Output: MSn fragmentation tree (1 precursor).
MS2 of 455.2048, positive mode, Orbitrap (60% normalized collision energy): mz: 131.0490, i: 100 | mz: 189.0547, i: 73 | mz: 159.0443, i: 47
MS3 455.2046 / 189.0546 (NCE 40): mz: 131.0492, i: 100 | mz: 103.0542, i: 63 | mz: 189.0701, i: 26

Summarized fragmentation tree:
C24H32NaO7+, minus C13H23NaO4 gives C11H9O3+
adduct	[M+Na]+
formula	C24H32O7
class	Dibenzylbutane lignans
np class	Shikimates and Phenylpropanoids / Lignans
smiles	COCC(Cc1ccc(OC)c(OC)c1)C(COC)Cc1cc(OC)c2c(c1)OCO2
name	Niranthin
reported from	Phyllanthus niruri, Phyllanthus urinaria, Phyllanthus virgatus, among others
